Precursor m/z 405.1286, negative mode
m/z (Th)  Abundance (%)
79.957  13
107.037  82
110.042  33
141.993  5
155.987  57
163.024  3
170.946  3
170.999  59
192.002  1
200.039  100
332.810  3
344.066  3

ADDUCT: [M-H]-
FORMULA: C20H23FN2O4S
FRAGMENTS: 200.039 C8H10NO3S-, 170.999 C6H5NO3S-, 110.042 C6H5FN-
SMILES: CCOc1ccc(S(=O)(=O)N2CCC(C(=O)Nc3ccc(F)cc3)CC2)cc1
INSTRUMENT: Bruker timsTOF Pro 2
COLLISION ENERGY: 60 eV
CCS: 205.8
